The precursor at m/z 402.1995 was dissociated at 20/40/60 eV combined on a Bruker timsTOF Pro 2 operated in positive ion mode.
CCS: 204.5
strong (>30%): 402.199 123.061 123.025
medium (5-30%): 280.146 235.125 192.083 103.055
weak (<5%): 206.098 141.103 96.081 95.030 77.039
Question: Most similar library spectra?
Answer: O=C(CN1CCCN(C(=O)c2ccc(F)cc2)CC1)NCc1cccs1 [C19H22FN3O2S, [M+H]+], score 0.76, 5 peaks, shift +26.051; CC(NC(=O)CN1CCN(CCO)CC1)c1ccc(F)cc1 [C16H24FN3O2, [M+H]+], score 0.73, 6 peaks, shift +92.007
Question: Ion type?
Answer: [M+H]+
Question: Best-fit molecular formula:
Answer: C22H25F2N3O2
Question: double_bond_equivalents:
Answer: 11
Question: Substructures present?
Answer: amide; tertiary amine; benzene ring; piperidine; aryl fluoride
Question: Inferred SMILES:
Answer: O=C(NC1CCN(CC(=O)NC(C)c2ccc(F)cc2)CC1)c1ccc(F)cc1
